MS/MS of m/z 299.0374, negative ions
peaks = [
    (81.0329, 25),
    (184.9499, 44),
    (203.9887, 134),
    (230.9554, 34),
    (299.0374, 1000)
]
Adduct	[M-H]-
Formula	C11H13ClN4O2S
Fragments	203.9887 C7H7ClNO2S-
Smiles	C(CNS(=O)(=O)c1cc(Cl)ccc1C)c1ncn[nH]1
Instrument	Orbitrap ID-X
Collision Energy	20% (normalized)
